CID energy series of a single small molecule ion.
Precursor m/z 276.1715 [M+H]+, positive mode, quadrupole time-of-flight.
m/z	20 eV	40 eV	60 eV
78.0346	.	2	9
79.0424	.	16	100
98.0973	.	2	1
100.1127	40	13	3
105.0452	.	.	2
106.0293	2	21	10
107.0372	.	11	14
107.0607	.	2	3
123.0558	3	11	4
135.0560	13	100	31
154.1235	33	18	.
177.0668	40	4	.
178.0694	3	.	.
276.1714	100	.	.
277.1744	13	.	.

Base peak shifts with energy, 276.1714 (C15H22N3O2+) first, then 79.0424 (C5H5N+) at the top of the ramp.
Formula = C15H21N3O2
Smiles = CC1(C)CCN(C(=O)CCNC(=O)c2ccncc2)C1
